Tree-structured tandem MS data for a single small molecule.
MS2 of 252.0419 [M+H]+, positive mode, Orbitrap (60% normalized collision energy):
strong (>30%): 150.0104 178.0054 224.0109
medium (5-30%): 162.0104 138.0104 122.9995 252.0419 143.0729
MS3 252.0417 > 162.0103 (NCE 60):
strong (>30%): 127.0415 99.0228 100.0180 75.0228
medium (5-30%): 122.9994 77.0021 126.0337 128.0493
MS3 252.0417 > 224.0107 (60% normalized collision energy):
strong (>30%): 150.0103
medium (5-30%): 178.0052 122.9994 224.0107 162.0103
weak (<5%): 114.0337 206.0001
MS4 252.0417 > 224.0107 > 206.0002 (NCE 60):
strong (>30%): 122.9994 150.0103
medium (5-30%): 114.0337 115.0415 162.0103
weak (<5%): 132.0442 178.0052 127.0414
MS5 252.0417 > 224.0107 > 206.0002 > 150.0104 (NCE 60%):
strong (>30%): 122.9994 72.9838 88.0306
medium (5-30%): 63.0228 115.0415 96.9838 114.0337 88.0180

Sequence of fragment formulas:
C12H11ClNO3+ -(C3H6O3)-> C9H5ClN+
C12H11ClNO3+ -(C2H4)-> C10H7ClNO3+ -(H2O)-> C10H5ClNO2+ -(C2O2)-> C8H5ClN+
Question: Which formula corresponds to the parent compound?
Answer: C12H10ClNO3
Question: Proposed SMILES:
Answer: CCn1cc(C(=O)O)c(=O)c2cc(Cl)ccc21
